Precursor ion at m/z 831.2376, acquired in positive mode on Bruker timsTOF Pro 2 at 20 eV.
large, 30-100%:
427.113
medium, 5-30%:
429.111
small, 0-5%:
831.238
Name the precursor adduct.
[2M+Na]+
Which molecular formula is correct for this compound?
C20H24N2O3S2
